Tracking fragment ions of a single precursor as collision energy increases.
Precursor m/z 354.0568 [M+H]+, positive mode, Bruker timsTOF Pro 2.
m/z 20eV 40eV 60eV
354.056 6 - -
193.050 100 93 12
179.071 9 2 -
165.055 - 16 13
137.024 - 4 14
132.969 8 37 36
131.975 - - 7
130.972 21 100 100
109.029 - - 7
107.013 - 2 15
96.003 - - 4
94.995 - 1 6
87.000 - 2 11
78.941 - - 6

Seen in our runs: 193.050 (C10H9O4+) tops the low-energy scan, 130.972 (C5H4ClS+) tops the high-energy scan.
Peak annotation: 193.050 C10H9O4+; 165.055 C9H9O3+; 137.024 C7H5O3+; 130.972 C5H4ClS+; 107.013 C6H3O2+. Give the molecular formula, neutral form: C16H16ClNO4S. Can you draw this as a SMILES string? COc1cc(C(=O)N(C)Cc2ccc(Cl)s2)cc2c1OCCO2. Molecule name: N-[(5-chlorothiophen-2-yl)methyl]-8-methoxy-N-methyl-2,3-dihydro-1,4-benzodioxine-6-carboxamide.
